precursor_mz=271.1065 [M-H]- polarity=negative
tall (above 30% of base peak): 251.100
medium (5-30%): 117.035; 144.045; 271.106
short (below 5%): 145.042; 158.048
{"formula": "C13H15F3N2O", "fragments": "251.100 C13H13F2N2O-; 144.045 C9H6NO-; 117.035 C8H5O-", "neutral_losses": "FH (hydrogen fluoride) to 251.100", "smiles": "O=C(NC(c1ccccc1)C(F)F)N1CC(CF)C1", "instrument": "Bruker timsTOF Pro 2", "collision_energy": "20/40/60 eV combined", "ccs": "161.4"}
